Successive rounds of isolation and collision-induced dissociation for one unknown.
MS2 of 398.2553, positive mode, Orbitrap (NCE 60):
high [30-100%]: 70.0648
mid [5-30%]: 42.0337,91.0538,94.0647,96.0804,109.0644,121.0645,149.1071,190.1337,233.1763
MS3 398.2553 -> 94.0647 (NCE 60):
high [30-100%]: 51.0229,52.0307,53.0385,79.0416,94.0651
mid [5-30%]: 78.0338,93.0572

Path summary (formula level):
C22H32N5O2+ -(C16H24N4O2)-> C6H8N+
In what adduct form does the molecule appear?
[M+H]+
Which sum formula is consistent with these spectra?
C22H31N5O2
Structure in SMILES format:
COc1ccccc1CNC(=O)CN1CCC(c2nc(C)n3c2CNCC3)CC1
